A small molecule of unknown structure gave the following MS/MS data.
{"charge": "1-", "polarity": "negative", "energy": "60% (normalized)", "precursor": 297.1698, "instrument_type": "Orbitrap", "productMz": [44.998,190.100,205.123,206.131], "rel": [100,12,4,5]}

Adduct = [M+HCOO]-
Formula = C15H24O3
Class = Carbonyl compounds
Name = 9alpha,11-Dihydroxydrim-7-en-6-one
Smiles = CC1=CC(=O)C2C(C)(C)CCCC2(C)C1(O)CO
